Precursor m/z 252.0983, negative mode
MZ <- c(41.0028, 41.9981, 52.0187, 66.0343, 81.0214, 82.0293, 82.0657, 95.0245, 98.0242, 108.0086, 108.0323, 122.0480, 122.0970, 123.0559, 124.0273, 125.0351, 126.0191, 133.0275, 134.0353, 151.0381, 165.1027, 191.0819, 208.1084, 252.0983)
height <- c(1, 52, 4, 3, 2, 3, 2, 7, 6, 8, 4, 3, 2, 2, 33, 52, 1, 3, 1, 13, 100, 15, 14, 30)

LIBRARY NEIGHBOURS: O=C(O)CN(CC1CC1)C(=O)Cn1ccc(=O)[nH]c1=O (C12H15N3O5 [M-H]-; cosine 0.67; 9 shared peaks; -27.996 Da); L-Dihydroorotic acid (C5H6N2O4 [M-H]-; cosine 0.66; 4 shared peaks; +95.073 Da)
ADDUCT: [M-H]-
CANDIDATE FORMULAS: C11H15N3O4 (-2.7 ppm), C11H18ClF2NO (+4.3 ppm), C11H21ClFNS (-4.5 ppm), C10H18F2NO2P (+5.0 ppm); 7 CHNOPSFCl formulas within 5 ppm
FORMULA: C11H15N3O4
FRAGMENTS: 125.0351 C5H5N2O2-; 124.0273 C5H4N2O2-; 41.9981 CNO-
GROUPS: carboxylic acid; amide
SMILES: CC(C)CC(NC(=O)c1ccc(=O)[nH]n1)C(=O)O
INSTRUMENT: Orbitrap ID-X
COLLISION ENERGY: NCE 20/30/60 merged
